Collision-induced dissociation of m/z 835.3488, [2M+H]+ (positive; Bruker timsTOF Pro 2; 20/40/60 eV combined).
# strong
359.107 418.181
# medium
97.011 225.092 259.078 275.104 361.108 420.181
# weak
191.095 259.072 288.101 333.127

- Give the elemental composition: C21H27N3O4S
- Precursor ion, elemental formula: C42H55N6O8S2+
- Major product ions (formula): 333.127 C17H21N2O3S+, 259.072 C13H11N2O4+, 97.011 C5H5S+
- What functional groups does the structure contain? amide; imide; methoxy; tertiary amine; urea; benzene ring; thiophene
- Resolved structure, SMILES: CCCNC(=O)NC(=O)CN1CCc2cc(OC)c(OC)cc2C1c1cccs1
